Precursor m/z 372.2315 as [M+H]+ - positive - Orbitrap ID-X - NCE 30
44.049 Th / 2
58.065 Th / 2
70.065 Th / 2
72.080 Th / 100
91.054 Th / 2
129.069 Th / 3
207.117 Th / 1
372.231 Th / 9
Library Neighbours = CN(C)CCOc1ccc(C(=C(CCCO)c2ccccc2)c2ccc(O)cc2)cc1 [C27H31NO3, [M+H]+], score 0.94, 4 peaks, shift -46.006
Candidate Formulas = C18H30F5NO (-1.4 ppm), C26H29NO (-1.9 ppm), C13H34ClN7OS (+2.2 ppm), C20H34ClNO3 (+4.0 ppm); 21 CHNOPSFCl formulas within 5 ppm
Formula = C26H29NO
Class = Phenylpropanoids and polyketides / Stilbenes
Np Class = Shikimates and Phenylpropanoids / Flavonoids / Chalcones
Smiles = CCC(=C(c1ccccc1)c1ccc(OCCN(C)C)cc1)c1ccccc1
Name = tamoxifen
Reported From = Streptomyces nigra, Aspergillus sclerotiorum
